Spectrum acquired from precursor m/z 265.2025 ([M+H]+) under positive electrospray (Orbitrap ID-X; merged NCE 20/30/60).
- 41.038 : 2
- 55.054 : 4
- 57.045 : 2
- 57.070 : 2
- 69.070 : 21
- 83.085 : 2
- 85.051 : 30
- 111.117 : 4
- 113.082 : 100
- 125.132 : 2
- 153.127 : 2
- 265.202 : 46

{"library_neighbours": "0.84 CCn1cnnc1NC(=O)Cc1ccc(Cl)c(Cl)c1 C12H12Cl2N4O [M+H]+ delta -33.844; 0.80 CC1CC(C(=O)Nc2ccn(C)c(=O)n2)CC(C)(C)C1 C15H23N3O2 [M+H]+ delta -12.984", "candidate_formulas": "C14H24N4O (+0.8 ppm), C11H25FN4O2 (-3.5 ppm)", "formula": "C14H24N4O", "fragments": "113.082 C4H9N4+; 111.117 C8H15+; 85.051 C2H5N4+; 69.070 C5H9+; 55.054 C4H7+", "smiles": "CCn1cnnc1NC(=O)CC1CCCCC1(C)C"}
